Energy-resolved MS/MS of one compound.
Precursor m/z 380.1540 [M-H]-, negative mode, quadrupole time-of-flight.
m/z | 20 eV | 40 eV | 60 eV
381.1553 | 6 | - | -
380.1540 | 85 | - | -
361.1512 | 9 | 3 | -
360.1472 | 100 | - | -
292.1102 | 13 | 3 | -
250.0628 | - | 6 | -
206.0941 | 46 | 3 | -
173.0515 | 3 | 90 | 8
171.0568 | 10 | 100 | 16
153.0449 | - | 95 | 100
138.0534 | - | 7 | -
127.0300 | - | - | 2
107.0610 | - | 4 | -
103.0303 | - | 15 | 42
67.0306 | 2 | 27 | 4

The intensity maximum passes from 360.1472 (C20H18N5O2-) at low energy to 153.0449 (C10H5N2-) at high energy.
{"fragments": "360.1472 C20H18N5O2-; 292.1102 C17H14N3O2-; 206.0941 C10H12N3O2-; 173.0515 C10H6FN2-; 171.0568 C10H7N2O-; 153.0449 C10H5N2-; 67.0306 C3H3N2-", "formula": "C20H20FN5O2", "smiles": "O=C(NC1CC(Cn2ccnc2)CC1O)c1ccc(-c2cncnc2)cc1F"}
